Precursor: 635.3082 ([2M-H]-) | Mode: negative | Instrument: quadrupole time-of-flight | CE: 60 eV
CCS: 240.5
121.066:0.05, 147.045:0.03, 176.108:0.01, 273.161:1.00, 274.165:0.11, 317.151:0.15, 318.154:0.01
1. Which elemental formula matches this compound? C17H22N2O4
2. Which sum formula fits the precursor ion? C34H43N4O8-
3. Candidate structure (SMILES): Cc1ccc(CC(=O)N2CCC(CN3CCOC3=O)C2)cc1O
4. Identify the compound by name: 3-({1-[2-(3-hydroxy-4-methylphenyl)acetyl]pyrrolidin-3-yl}methyl)-1,3-oxazolidin-2-one
